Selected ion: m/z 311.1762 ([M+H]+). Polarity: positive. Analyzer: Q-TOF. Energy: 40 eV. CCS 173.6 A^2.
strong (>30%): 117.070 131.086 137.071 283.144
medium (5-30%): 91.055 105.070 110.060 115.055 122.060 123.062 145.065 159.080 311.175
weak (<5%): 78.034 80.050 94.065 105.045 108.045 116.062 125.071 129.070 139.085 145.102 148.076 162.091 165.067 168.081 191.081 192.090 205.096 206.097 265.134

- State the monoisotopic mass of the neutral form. 310.1681
- Formula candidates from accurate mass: C19H22N2O2 (+2.6 ppm), C18H27ClO2 (-3.3 ppm), C14H20F2N6 (-9.1 ppm); 25 CHNOPSFCl formulas within 10 ppm
- Formula: C19H22N2O2
- What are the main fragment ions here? 283.144 C17H19N2O2+, 137.071 C7H9N2O+, 131.086 C10H11+, 117.070 C9H9+, 91.055 C7H7+
- Assigned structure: COc1cc(CNC(=O)C2(Cc3ccccc3)CCC2)ccn1
